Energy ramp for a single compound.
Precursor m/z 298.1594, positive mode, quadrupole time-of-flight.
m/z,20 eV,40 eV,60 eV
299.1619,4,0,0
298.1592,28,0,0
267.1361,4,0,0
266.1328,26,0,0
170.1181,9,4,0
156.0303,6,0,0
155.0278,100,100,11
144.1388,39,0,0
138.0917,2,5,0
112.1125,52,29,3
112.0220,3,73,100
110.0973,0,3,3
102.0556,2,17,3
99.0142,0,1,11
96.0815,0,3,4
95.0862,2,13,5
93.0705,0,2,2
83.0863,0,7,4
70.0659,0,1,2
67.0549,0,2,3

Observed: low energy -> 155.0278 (C6H7N2OS+) base peak; high energy -> 112.0220 (C5H6NS+) base peak.
Name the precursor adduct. [M+H]+. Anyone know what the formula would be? C14H23N3O2S. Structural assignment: COC1(C)CCCN(C(=O)NCCc2nccs2)CC1.
